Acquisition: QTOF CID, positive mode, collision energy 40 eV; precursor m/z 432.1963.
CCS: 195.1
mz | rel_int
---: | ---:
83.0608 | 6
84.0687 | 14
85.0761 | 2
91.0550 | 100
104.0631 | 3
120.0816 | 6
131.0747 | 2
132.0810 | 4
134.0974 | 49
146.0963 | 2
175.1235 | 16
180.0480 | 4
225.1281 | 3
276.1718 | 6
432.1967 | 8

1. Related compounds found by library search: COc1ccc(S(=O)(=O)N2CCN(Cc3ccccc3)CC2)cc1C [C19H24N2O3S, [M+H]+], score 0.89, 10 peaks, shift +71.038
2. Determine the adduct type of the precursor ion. [M+H]+
3. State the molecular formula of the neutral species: C22H29N3O4S
4. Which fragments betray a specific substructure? 91.0550 = benzyl/tropylium
5. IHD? 10
6. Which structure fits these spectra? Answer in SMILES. c1(S(=O)(=O)N2CCN(Cc3ccccc3)CC2)cc(CCNC(C)=O)ccc1OC
